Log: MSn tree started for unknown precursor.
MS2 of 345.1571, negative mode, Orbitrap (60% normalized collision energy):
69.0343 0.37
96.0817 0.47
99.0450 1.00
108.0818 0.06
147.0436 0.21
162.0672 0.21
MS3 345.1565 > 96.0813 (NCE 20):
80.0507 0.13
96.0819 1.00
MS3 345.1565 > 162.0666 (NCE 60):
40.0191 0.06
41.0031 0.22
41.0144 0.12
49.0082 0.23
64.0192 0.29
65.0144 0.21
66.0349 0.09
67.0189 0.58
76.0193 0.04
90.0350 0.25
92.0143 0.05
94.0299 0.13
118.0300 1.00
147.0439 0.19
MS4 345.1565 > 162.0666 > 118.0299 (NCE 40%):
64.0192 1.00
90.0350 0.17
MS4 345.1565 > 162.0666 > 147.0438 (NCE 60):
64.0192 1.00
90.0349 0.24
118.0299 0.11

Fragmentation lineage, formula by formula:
C17H21N4O4- -(C11H11N3O4)-> C6H10N-
C17H21N4O4- -(C9H13NO3)-> C8H8N3O- -(CH4N2)-> C7H4NO-
C17H21N4O4- -(C9H13NO3)-> C8H8N3O- -(CH3)-> C7H5N3O-
Q: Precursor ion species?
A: [M-H]-
Q: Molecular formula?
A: C17H22N4O4
Q: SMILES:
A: c1(-c2cc(NC(=O)N3CCOC4(CCCOC4)C3)n(C)n2)ccco1
